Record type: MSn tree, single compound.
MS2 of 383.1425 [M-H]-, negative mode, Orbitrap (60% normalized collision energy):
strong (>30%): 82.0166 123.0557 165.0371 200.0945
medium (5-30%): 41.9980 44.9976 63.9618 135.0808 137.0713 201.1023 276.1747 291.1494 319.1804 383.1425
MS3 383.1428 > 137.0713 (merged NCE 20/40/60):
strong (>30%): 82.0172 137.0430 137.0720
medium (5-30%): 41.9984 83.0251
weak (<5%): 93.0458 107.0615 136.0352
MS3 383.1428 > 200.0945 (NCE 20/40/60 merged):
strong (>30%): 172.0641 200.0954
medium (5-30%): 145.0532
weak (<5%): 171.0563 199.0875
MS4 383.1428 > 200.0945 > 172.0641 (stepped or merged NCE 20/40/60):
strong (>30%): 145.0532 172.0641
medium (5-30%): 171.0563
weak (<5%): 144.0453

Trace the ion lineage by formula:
C21H23N2O3S- -(C9H11O2S)-> C12H12N2O- -(C2H4)-> C10H8N2O-
Question: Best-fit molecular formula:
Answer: C21H24N2O3S
Question: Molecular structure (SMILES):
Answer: Cc1cc(C)c(S(=O)(=O)Nc2cc3c4c(c2)C(C)C(=O)N4CCC3)c(C)c1
